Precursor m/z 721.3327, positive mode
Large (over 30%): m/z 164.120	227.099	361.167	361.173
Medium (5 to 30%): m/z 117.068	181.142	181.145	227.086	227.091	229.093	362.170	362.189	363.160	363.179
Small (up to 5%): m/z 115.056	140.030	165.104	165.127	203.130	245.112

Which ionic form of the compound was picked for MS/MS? [2M+H]+. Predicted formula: C18H24N4O2S. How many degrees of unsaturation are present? 9. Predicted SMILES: C1(S(=O)(=O)NC2CCCn3nc(C(C)C)nc32)Cc2ccccc2C1. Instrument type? Bruker timsTOF Pro 2. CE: 60 eV.
